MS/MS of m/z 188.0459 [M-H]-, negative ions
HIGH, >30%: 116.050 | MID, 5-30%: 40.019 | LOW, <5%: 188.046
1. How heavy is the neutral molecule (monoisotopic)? 189.0538
2. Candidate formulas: C6H11ClF3N (-0.2 ppm), C9H7N3O2 (-3.4 ppm)
3. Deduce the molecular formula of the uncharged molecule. C9H7N3O2
4. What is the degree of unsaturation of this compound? 8
5. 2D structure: O=C(O)c1ccccc1-n1ccnn1
6. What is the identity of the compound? 2-(1H-1,2,3-TRIAZOL-1-YL)BENZOIC ACID
7. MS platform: Orbitrap ID-X, MSn scans merged into one pseudo-MS2
8. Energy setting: merged NCE 15/20/40/60
